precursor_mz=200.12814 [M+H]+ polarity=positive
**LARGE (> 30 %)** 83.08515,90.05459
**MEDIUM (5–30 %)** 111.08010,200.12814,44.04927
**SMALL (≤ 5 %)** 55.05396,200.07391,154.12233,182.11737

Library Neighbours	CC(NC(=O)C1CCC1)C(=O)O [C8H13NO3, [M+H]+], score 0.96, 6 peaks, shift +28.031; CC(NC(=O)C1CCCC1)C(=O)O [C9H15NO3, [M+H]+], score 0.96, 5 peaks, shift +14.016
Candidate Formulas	C10H17NO3 (+0.1 ppm)
Formula	C10H17NO3
Smiles	CC(NC(=O)C1CCCCC1)C(=O)O
Instrument	Orbitrap ID-X
Collision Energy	NCE 15%
